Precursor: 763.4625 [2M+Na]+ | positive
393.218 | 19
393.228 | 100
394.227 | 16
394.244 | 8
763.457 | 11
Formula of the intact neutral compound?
C21H30N4O2
MS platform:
Bruker timsTOF Pro 2
Energy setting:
20 eV
CCS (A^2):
277.7
